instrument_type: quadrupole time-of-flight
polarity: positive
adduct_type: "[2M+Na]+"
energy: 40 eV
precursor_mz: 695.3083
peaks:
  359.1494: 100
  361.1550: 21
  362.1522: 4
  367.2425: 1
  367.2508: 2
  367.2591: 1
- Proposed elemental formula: C19H20N4O2
